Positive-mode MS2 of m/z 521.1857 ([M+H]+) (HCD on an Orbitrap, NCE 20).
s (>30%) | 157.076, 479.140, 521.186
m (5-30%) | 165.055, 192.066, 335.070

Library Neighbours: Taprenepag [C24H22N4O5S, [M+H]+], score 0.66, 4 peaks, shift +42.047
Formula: C27H28N4O5S
Rdbe: 16
Name: Taprenepag isopropyl
Smiles: CC(C)OC(=O)COc1cccc(CN(Cc2ccc(-n3cccn3)cc2)S(=O)(=O)c2cccnc2)c1
